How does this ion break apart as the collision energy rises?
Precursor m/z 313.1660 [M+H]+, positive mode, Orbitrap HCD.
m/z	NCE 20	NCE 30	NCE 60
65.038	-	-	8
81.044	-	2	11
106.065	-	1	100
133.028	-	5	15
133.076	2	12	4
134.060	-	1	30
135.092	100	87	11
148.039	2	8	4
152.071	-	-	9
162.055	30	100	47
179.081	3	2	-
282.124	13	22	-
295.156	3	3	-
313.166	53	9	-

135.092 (C8H11N2+) dominates at low energy and 106.065 (C7H8N+) at high energy.
Q: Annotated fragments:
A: 282.124 C16H16N3O2+; 162.055 C9H8NO2+; 135.092 C8H11N2+; 134.060 C8H8NO+; 133.076 C8H9N2+; 133.028 C8H5O2+; 106.065 C7H8N+; 81.044 C4H5N2+
Q: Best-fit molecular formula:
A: C17H20N4O2
Q: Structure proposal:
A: CNC(=O)c1cccc(C(=O)N2CCCCC2c2ccn[nH]2)c1
